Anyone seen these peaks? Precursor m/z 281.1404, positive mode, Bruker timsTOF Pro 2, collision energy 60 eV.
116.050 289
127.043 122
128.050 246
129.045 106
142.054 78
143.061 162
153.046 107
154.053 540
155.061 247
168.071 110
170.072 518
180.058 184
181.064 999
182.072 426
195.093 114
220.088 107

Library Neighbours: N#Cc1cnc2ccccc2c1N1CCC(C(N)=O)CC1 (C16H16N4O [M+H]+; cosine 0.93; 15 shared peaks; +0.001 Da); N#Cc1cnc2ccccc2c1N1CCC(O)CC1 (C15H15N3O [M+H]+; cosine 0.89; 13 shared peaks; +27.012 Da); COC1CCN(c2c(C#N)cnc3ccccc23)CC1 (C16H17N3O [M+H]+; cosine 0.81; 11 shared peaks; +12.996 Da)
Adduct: [M+H]+
Candidate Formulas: C8H18ClFN8 (+1.5 ppm), C16H16N4O (+2.5 ppm), C9H13FN10 (+8.0 ppm), C13H22F2O2S (+8.1 ppm); 20 CHNOPSFCl formulas within 10 ppm
Formula: C16H16N4O
Fragments: 182.072 C11H8N3+, 180.058 C11H6N3+, 170.072 C10H8N3+, 155.061 C10H7N2+, 154.053 C10H6N2+, 143.061 C9H7N2+, 128.050 C9H6N+, 127.043 C9H5N+
Rdbe: 11
Smiles: N#Cc1cnc2ccccc2c1N1CCC(CC(N)=O)C1
Name: 2-[1-(3-cyanoquinolin-4-yl)pyrrolidin-3-yl]acetamide
